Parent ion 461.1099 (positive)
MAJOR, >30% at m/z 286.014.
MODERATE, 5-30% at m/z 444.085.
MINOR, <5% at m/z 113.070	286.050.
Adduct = [M+H]+
Neutral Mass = 460.1028
Candidate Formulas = C18H19F3N4O5S (-0.4 ppm), C10H21ClF4N8O4S (-1.1 ppm), C16H28Cl2FN4O2PS (-1.2 ppm), C17H25N4O5PS2 (+4.8 ppm), C19H22ClFN2O8 (-4.9 ppm); 197 CHNOPSFCl formulas within 5 ppm
Formula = C18H19F3N4O5S
Fragments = 444.085 C18H17F3N3O5S+; 286.014 C12H7F3NO2S+; 113.070 C5H9N2O+
Neutral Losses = H3N (ammonia) to 444.085
Rdbe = 10
Smiles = Cc1nc(-c2ccc(OC(F)(F)F)cc2)sc1C(=O)NC(CCCNC(N)=O)C(=O)O
Instrument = Orbitrap ID-X
Collision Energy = 20% (normalized)
